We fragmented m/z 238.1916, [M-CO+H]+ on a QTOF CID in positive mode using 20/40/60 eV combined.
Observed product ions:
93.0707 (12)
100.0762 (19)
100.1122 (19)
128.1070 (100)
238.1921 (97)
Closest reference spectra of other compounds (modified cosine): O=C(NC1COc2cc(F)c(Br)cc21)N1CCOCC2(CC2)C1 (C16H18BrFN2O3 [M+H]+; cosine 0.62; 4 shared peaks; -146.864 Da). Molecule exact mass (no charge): 265.1790. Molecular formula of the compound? C14H23N3O2. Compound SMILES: Cc1nnc(C2CC(O)CN2CC2CCCCC2)o1.
